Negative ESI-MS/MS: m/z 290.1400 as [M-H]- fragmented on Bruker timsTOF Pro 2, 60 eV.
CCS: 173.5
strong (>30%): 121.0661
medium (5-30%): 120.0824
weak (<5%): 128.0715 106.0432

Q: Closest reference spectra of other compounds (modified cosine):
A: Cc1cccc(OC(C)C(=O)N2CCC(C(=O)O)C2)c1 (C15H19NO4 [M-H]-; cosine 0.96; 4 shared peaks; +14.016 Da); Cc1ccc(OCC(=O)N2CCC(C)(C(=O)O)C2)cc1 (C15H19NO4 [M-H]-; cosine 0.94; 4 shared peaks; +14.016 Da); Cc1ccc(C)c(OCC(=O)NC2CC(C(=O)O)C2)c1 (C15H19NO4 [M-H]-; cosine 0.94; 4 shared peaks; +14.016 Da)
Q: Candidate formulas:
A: C16H21NO4 (+0.7 ppm), C11H21F4NO3 (+5.2 ppm), C14H18FN5O (-7.8 ppm); 17 CHNOPSFCl formulas within 10 ppm
Q: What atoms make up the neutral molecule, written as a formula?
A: C16H21NO4
Q: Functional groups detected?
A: carboxylic acid; amide; benzene ring
Q: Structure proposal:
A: Cc1ccc(C)c(OCC(=O)NCC2(C(=O)O)CCC2)c1
Q: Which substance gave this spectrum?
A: 1-{[2-(2,5-dimethylphenoxy)acetamido]methyl}cyclobutane-1-carboxylic acid
